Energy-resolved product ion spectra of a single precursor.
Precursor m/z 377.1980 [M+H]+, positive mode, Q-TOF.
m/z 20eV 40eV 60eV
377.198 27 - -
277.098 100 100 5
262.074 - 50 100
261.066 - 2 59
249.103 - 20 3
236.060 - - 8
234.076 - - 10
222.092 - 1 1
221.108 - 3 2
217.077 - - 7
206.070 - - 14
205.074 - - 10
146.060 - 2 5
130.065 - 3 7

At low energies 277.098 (C17H13N2O2+) dominates the spectrum; 262.074 (C16H10N2O2+) does so at high energies.
- Top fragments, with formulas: 277.098 C17H13N2O2+; 262.074 C16H10N2O2+; 261.066 C16H9N2O2+; 249.103 C16H13N2O+
- Based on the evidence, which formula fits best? C22H24N4O2
- Give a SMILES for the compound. c1ccccc1-n1cc(C(=O)N(C)C2CCNC2)c(-c2ccccc2OC)n1
